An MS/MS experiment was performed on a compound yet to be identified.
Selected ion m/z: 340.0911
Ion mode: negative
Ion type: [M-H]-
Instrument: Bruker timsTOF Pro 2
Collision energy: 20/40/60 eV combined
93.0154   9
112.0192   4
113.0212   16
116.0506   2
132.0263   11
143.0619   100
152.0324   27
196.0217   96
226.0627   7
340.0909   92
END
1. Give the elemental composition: C18H13F2N3O2
2. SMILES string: O=C(CNC(=O)c1cc(F)cc(F)c1)Nc1ccc2ncccc2c1
